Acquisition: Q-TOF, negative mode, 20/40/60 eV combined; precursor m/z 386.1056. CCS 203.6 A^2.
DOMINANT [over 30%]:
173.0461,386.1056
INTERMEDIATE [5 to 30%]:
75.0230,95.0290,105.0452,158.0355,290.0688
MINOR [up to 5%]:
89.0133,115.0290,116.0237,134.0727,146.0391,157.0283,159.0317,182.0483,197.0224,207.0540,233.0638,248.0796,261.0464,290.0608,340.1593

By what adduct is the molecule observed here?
[M-H]-
Which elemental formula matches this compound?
C21H14FN5O2
What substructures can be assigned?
amide, nitrile, benzene ring, aryl fluoride
Translate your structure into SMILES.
Cn1c(C#N)ccc1-c1nc(-c2cccc(NC(=O)c3ccccc3F)c2)no1
